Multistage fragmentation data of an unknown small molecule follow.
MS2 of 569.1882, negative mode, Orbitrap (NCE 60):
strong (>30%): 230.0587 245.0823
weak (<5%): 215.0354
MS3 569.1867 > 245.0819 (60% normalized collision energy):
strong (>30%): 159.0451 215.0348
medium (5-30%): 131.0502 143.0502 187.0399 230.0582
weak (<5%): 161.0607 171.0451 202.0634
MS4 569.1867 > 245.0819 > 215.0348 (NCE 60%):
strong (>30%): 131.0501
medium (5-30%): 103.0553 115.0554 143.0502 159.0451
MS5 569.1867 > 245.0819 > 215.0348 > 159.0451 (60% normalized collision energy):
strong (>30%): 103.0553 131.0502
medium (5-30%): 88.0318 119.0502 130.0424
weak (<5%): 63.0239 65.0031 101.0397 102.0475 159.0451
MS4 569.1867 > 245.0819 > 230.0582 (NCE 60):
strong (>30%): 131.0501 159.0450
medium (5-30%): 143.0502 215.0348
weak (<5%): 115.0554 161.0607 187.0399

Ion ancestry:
C26H33O14- -(C12H20O10)-> C14H13O4- -(C2H6)-> C12H7O4- -(C2O2)-> C10H7O2-
C26H33O14- -(C12H20O10)-> C14H13O4- -(CH3)-> C13H10O4-
- Which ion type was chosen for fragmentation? [M-H]-
- What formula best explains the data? C26H34O14
- Where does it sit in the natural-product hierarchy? Polyketides > Naphthalenes
- Structure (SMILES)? COc1cc(OC2OC(COC3OC(CO)C(O)C(O)C3O)C(O)C(O)C2O)c2c(O)c(C(C)=O)c(C)cc2c1
- What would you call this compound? Torachrysone gentiobioside
